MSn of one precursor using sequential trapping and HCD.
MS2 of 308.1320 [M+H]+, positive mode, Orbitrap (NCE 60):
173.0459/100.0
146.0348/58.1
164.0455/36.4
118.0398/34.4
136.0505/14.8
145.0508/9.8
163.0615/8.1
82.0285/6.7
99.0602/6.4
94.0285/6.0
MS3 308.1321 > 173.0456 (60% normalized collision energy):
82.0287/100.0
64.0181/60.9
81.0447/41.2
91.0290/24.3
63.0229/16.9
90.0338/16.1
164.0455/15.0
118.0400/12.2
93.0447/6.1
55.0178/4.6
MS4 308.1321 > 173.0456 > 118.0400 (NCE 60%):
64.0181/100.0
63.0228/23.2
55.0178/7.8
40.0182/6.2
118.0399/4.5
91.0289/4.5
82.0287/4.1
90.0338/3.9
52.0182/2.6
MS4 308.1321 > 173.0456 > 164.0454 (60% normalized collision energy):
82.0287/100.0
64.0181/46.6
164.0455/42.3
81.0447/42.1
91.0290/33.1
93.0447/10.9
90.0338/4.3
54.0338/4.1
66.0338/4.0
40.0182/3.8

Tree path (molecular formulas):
C14H16F2N5O+ -(C6H11F2N)-> C8H5N4O+ -(C2HNO)-> C6H4N3+
FORMULA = C14H15F2N5O
NAME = N-(4,4-difluorocyclohexyl)-2-(1H-1,2,4-triazol-1-yl)pyridine-3-carboxamide
SMILES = O=C(NC1CCC(F)(F)CC1)c1cccnc1-n1cncn1
